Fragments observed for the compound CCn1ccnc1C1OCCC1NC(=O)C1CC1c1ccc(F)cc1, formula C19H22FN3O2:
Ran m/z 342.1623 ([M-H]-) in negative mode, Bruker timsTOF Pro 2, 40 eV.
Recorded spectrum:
s, above 30% of base peak: 97.0416 122.0716 [C6H8N3-] 135.0611 [C9H8F-] 161.0400 178.0659 266.1101 [C16H13FN3-] 284.1226 [C16H15FN3O-]
m, 5-30%: 133.0451 [C9H6F-]
Collision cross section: 187.9
